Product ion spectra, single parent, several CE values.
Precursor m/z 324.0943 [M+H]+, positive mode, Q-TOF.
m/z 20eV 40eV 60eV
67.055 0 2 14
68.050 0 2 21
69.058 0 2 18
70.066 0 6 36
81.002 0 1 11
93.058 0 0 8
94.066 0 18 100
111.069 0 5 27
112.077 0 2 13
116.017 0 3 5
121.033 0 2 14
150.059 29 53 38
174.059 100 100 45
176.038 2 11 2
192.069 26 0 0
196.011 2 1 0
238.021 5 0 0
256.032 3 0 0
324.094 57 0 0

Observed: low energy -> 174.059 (C7H12NO2S+) base peak; high energy -> 94.066 (C6H8N+) base peak.
Question: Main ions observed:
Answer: 192.069 C7H14NO3S+, 176.038 C6H10NO3S+, 174.059 C7H12NO2S+, 150.059 C5H12NO2S+, 121.033 C4H9O2S+, 112.077 C6H10NO+, 111.069 C6H9NO+, 94.066 C6H8N+
Question: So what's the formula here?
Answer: C12H21NO5S2
Question: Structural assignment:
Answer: CS(=O)(=O)C1CCN(C(=O)CS(=O)(=O)C2CCCC2)C1
